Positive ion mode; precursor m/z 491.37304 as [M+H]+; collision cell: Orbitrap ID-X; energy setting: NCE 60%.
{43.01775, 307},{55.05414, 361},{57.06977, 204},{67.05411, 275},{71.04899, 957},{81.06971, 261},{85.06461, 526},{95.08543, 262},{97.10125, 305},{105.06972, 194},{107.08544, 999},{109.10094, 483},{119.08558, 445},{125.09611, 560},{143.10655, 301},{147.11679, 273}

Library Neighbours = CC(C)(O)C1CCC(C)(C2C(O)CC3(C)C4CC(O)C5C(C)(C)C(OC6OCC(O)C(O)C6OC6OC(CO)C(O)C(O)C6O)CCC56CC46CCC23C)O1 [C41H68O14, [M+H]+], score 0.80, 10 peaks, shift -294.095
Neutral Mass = 490.3658
Formula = C30H50O5
Fragments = 125.09611 C8H13O+, 109.10094 C8H13+, 107.08544 C8H11+, 85.06461 C5H9O+, 71.04899 C4H7O+
Class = Terpene glycosides
Groups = alcohol, steroid-type tetracycle
Smiles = CC(C)(O)C1CCC(C)(C2C(O)CC3(C)C4CC(O)C5C(C)(C)C(O)CCC56CC46CCC23C)O1
Name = Cycloastragenol
Main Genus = Astragalus
